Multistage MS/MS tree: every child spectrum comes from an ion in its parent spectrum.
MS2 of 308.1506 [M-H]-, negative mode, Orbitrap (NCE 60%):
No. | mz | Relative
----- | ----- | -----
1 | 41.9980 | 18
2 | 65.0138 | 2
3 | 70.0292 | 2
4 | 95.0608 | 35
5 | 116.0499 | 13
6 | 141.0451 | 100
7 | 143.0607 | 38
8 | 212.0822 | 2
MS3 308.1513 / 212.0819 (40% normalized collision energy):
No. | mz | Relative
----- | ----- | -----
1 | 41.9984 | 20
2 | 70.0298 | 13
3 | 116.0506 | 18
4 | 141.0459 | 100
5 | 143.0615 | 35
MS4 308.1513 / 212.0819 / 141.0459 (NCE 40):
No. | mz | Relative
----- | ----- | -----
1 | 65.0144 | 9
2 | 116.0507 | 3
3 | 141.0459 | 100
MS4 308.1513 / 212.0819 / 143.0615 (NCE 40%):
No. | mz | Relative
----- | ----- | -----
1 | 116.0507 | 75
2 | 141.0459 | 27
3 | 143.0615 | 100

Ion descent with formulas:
C17H18N5O-, minus C5H8N2 gives C12H10N3O-, minus C3H5NO gives C9H5N2-
C17H18N5O-, minus C5H8N2 gives C12H10N3O-, minus C3H3NO gives C9H7N2-
State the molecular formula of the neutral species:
C17H19N5O
Elucidated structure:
Cc1cc(C)n(CCC(=O)NN=Cc2c[nH]c3ccccc23)n1
